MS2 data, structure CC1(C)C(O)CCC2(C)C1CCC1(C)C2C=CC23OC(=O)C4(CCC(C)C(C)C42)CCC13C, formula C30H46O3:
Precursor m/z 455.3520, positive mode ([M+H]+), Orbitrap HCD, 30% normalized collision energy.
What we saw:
95.0854:16[C7H11+] 107.0853:12[C8H11+] 109.1012:17[C8H13+] 119.0855:24[C9H11+] 121.1009:13[C9H13+] 133.1010:34[C10H13+] 135.1167:13[C10H15+] 147.1169:31[C11H15+] 161.1324:22[C12H17+] 163.1482:16[C12H19+] 177.1638:11[C13H21+] 189.1639:55[C14H21+] 191.1796:15[C14H23+] 201.1639:48[C15H21+] 203.1797:100[C15H23+] 207.1745:25[C14H23O+] 215.1793:12[C16H23+] 221.1899:12[C15H25O+] 229.1950:12[C17H25+] 247.1696:27[C16H23O2+]
